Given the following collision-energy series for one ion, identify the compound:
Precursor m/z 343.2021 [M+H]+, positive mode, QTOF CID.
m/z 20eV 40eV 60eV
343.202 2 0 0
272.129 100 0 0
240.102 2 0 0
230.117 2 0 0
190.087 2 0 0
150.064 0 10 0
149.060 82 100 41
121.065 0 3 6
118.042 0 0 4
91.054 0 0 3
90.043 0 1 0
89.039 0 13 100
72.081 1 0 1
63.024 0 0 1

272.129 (C16H18NO3+) is most intense at low collision energy but is overtaken by 89.039 (C7H5+) at high collision energy.
1. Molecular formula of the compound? C20H26N2O3
2. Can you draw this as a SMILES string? COCc1ccc(C(=O)NCC(c2ccc(C)o2)N2CCCC2)cc1
